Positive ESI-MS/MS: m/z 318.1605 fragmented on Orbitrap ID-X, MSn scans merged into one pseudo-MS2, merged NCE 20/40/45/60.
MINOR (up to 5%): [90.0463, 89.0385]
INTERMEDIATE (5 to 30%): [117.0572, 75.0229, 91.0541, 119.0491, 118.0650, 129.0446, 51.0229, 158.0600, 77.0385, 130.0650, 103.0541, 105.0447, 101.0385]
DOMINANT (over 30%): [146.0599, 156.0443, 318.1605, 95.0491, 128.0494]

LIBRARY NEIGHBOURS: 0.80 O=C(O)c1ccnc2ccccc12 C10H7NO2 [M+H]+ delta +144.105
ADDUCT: [M+H]+
CANDIDATE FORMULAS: C20H19N3O (+1.3 ppm), C10H17F2N9O (+2.6 ppm), C8H22F2N7O2P (-2.7 ppm), C9H22ClF2N7O (-3.2 ppm), C19H24ClNO (-4.5 ppm); 15 CHNOPSFCl formulas within 5 ppm
FORMULA: C20H19N3O
SMILES: O=C(c1cncc2ccccc12)N1CCN(c2ccccc2)CC1
